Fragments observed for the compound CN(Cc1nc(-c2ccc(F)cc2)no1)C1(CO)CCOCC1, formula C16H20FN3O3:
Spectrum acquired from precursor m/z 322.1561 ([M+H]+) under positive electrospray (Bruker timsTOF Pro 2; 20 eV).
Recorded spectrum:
HIGH, 30-100%: 158.119,208.089
MID, 5-30%: 97.065,115.076,165.047,322.157
LOW, 0-5%: 137.052,220.089
Ion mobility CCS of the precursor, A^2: 178.2
